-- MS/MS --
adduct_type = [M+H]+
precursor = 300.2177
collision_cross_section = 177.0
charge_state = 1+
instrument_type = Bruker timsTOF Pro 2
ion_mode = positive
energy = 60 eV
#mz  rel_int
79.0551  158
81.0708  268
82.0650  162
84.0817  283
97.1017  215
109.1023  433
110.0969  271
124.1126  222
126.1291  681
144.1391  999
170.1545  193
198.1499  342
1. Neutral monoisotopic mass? 299.2097
2. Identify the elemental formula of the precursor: C16H30NO4+
3. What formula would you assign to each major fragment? 144.1391 C8H18NO+; 126.1291 C8H16N+; 109.1023 C8H13+
4. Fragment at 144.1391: C8H18NO+
5. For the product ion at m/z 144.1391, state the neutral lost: C8H12O3
6. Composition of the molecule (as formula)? C16H29NO4
7. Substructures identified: amide, alcohol, pyrrolidine
8. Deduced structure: C(COC1CCOCC1)C(=O)N1CCC(CO)(C(C)C)C1
